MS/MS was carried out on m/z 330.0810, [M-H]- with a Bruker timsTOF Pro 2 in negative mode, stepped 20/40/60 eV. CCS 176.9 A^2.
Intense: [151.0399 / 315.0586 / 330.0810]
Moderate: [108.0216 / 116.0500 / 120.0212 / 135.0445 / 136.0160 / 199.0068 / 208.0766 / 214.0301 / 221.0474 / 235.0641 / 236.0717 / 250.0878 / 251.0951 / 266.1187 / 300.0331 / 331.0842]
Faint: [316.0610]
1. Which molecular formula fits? C17H17NO4S
2. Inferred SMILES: Cc1cc(OC)c(OC)cc1S(=O)(=O)Cc1ccc(C#N)cc1
3. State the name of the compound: 4-[(4,5-dimethoxy-2-methylbenzenesulfonyl)methyl]benzonitrile
